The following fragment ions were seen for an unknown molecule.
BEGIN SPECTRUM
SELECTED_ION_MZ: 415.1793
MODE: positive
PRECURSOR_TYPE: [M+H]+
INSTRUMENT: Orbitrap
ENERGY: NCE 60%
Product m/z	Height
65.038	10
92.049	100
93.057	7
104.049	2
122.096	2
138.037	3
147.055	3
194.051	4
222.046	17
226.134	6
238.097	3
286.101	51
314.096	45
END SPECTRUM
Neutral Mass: 414.1726
Precursor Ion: C21H27N4O3S+
Fragments: 314.096 C16H16N3O2S+; 286.101 C15H16N3OS+; 222.046 C10H10N2O2S+; 194.051 C9H10N2OS+; 138.037 C7H8NS+; 93.057 C6H7N+; 92.049 C6H6N+; 65.038 C5H5+
Formula: C21H26N4O3S
Rdbe: 11
Groups: amide, thioether, pyridine, pyrimidine
Smiles: O=C(CSc1nc(=O)n(Cc2ccncc2)c2c1CCCC2)NCC1CCCO1
